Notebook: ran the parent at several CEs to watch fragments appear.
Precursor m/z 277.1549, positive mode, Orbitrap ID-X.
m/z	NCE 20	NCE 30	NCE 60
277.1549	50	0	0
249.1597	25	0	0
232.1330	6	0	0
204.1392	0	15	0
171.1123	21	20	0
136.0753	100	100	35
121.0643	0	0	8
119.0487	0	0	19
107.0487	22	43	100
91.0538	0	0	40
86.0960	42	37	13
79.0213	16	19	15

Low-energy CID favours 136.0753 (C8H10NO+), whereas high-energy CID favours 107.0487 (C7H7O+).
What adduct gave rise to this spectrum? [M+H]+. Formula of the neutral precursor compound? C15H20N2O3. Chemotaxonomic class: Organic acids and derivatives > Carboxylic acids and derivatives. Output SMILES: CC(C)CC1NC(=O)C(Cc2ccc(O)cc2)NC1=O. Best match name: cyclo(L-Tyr-L-Leu).
